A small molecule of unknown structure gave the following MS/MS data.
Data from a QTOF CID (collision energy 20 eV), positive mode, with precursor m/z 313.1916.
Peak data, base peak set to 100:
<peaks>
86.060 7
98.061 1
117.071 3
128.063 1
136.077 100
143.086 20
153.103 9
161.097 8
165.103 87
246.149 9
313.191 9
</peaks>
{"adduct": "[M+H]+", "formula": "C19H24N2O2", "groups": "amide; benzene ring", "smiles": "O=C(CCCn1cccc1)NCC1CCOC1c1ccccc1", "name": "N-{[(2S,3R)-2-phenyloxolan-3-yl]methyl}-4-(1H-pyrrol-1-yl)butanamide"}
